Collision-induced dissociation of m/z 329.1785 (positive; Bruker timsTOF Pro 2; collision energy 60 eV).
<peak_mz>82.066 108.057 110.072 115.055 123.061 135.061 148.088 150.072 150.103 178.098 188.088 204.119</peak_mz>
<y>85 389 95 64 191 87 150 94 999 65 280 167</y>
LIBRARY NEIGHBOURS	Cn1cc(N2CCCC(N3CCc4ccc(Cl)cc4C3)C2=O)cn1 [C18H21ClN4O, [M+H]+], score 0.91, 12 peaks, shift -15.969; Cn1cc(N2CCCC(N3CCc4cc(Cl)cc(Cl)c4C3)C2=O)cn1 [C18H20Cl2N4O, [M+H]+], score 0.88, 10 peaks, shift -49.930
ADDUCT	[M+H]+
FORMULA	C18H21FN4O
PRECURSOR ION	C18H22FN4O+
SMILES	Cn1cc(N2CCCC(N3CCc4cc(F)ccc4C3)C2=O)cn1
